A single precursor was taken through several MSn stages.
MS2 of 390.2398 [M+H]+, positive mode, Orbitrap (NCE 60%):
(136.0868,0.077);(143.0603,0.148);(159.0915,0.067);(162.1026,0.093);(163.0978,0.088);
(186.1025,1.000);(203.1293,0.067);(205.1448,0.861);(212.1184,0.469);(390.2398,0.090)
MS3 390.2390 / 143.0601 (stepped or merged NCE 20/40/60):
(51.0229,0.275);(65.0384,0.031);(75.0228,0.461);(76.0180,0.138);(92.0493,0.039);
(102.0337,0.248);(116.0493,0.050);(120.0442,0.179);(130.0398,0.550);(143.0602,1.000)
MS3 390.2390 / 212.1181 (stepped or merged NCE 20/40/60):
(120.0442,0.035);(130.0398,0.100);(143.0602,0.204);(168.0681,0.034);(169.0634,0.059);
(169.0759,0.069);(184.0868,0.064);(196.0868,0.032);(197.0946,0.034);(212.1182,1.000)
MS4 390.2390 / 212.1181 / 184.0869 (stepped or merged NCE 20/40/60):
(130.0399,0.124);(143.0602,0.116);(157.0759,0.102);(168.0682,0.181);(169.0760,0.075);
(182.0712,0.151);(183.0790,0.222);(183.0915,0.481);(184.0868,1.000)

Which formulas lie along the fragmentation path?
C22H28N7+, minus C13H21N5 gives C9H7N2+
C22H28N7+, minus C9H14N4 gives C13H14N3+, minus C2H4 gives C11H10N3+
Question: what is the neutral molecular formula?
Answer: C22H27N7
Question: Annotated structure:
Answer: Cc1cc(N2CCN(c3nc4ccccc4nc3C)CC2)nc(N2CCCC2)n1
